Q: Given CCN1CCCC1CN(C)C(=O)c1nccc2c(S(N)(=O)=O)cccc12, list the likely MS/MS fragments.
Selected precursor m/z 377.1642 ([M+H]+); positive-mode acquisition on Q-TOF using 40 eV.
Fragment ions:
peak_mz, RelativeIntensity, label
84.0810, 160, C5H10N+
98.0965, 44, C6H12N+
110.0969, 44, C7H12N+
112.1124, 999, C7H14N+
169.1341, 113, C9H17N2O+
207.0227, 48, 
209.0385, 29, 
248.0491, 30, C11H10N3O2S+
266.0603, 46, C11H12N3O3S+
377.1636, 33, C18H25N4O3S+
